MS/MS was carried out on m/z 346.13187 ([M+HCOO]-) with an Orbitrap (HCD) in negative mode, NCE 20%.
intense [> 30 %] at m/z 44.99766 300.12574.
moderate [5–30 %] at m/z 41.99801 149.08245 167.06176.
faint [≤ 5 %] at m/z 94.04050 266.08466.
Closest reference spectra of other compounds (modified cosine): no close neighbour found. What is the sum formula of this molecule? C15H16FN5O. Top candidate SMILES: O=C(NCc1ccc(F)cc1)NC1CN(c2cnccn2)C1.
